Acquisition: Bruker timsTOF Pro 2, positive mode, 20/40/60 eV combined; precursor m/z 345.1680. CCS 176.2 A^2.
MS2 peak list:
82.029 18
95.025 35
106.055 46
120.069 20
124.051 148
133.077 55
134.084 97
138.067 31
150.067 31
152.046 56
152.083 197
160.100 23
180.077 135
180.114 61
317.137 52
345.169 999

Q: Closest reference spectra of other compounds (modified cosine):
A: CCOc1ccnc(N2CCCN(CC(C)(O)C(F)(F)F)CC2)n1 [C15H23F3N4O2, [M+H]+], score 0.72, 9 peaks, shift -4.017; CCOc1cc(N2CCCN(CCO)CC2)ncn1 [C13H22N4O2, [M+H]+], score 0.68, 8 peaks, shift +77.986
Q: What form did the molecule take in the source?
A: [M+H]+
Q: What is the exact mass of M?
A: 344.1597
Q: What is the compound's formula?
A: C16H20N6O3
Q: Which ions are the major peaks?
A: 180.077 C8H10N3O2+; 152.083 C7H10N3O+; 124.051 C5H6N3O+
Q: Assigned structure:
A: CCOc1ccnc(N2CCCN(c3ccc([N+](=O)[O-])cn3)CC2)n1
Q: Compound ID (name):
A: 1-(4-ethoxypyrimidin-2-yl)-4-(5-nitropyridin-2-yl)-1,4-diazepane
